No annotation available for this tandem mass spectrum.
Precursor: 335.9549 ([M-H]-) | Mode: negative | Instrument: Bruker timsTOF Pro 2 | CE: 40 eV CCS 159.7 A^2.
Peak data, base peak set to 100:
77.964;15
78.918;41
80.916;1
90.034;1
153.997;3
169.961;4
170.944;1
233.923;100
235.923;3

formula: C10H12BrNO5S
smiles: CC(O)(CNS(=O)(=O)c1ccccc1Br)C(=O)O
